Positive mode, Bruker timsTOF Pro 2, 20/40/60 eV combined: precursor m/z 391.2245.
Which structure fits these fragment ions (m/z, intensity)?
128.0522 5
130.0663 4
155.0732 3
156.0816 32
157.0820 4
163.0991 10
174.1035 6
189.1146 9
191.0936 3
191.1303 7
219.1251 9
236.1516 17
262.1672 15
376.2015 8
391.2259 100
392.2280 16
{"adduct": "[M+H]+", "formula": "C22H26N6O", "smiles": "Cc1nc(C(N)=O)nc(N2CCC(NC(C)c3nccc4ccccc34)C2)c1C"}
